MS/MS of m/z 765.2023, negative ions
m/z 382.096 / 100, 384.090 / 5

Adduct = [2M-H]-
Neutral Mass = 383.1037
Formula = C20H18ClN3O3
Rdbe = 13
Instrument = Bruker timsTOF Pro 2
Collision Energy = 40 eV
Ccs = 257.3
